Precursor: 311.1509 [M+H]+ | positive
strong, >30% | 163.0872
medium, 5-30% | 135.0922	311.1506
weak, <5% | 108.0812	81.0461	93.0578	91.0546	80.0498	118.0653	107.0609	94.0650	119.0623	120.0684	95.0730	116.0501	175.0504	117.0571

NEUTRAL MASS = 310.1430
FORMULA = C17H18N4O2
FRAGMENTS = 163.0872 C9H11N2O+, 135.0922 C8H11N2+, 81.0461 C4H5N2+
DIAGNOSTIC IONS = 91.0546 = benzyl/tropylium
SMILES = O=C1NCc2ccc(NC(=O)c3n[nH]c4c3CCCCC4)cc21
INSTRUMENT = Bruker timsTOF Pro 2
COLLISION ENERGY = 20/40/60 eV combined
CCS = 183.7
